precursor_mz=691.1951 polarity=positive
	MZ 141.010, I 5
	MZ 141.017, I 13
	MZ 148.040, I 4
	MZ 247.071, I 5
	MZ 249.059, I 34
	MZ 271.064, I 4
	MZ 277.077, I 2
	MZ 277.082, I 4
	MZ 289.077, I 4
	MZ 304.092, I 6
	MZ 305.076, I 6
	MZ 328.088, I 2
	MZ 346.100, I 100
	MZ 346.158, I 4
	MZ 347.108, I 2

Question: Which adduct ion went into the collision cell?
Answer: [2M+H]+
Question: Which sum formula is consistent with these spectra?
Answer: C17H13F2N3O3
Question: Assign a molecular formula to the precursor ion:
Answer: C34H27F4N6O6+
Question: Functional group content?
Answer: amide; benzene ring; aryl fluoride
Question: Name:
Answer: 3,4-difluoro-N-{4-[(3-methyl-1,2,4-oxadiazol-5-yl)methoxy]phenyl}benzamide
Question: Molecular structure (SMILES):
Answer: Cc1noc(COc2ccc(NC(=O)c3ccc(F)c(F)c3)cc2)n1
Question: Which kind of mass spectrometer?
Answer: Bruker timsTOF Pro 2
Question: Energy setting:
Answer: 40 eV
Question: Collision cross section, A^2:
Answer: 241.8
